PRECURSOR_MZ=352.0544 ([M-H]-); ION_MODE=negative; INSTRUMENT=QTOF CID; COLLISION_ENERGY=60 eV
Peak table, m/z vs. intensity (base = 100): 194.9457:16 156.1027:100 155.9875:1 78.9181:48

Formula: C16H20BrNO3
Name: 3-{1-[2-(4-bromophenyl)acetyl]piperidin-3-yl}propanoic acid
Smiles: O=C(O)CCC1CCCN(C(=O)Cc2ccc(Br)cc2)C1
